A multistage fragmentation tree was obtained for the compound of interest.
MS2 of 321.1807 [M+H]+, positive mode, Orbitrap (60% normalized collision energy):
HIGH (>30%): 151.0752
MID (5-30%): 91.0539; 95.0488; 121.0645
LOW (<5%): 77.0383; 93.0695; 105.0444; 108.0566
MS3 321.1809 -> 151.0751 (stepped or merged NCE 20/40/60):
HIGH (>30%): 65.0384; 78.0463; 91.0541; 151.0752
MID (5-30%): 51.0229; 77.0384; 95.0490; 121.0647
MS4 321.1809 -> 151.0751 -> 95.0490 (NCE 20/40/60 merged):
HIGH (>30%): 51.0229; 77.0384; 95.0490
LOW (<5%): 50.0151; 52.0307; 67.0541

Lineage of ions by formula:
C17H25N2O4+ -(C8H14N2O2)-> C9H11O2+ -(C3H4O)-> C6H7O+
1. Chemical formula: C17H24N2O4
2. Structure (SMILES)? COc1cc(CN2CCOC(C(=O)NC3CC3)C2)cc(OC)c1
3. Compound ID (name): N-cyclopropyl-4-[(3,5-dimethoxyphenyl)methyl]morpholine-2-carboxamide
